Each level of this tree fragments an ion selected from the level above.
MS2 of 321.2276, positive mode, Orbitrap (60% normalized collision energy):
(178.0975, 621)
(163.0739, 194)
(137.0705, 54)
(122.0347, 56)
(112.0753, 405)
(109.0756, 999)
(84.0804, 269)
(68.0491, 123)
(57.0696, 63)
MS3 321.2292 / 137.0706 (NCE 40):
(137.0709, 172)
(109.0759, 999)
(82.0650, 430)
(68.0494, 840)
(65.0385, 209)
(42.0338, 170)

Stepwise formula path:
C17H29N4O2+, minus C10H20N2O gives C7H9N2O+
1. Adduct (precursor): [M+H]+
2. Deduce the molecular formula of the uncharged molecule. C17H28N4O2
3. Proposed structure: Cc1n[nH]c(C)c1CC(=O)N1CCC(C(=O)NCC(C)C)CC1
